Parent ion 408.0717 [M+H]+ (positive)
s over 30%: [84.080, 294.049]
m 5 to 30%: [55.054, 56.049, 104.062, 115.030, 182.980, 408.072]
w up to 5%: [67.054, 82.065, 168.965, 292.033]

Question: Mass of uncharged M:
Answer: 407.0645
Question: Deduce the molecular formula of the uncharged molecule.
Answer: C18H19BrFN3O2
Question: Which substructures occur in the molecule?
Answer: amide; benzene ring; piperidine; pyrimidine; aryl fluoride; aryl bromide
Question: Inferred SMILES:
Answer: c1cccc(Br)c1CCC(=O)N1CCC(Oc2ncc(F)cn2)CC1
Question: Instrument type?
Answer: Orbitrap ID-X
Question: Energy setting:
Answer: merged NCE 15/20/60
